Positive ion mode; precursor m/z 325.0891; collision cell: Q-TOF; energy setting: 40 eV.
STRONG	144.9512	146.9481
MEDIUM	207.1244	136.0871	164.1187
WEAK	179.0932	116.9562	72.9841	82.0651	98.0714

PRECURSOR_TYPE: [M+H]+. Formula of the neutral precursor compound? C14H17ClN4OS. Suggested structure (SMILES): CCn1cnnc1C1CCN(C(=O)c2ccc(Cl)s2)CC1.
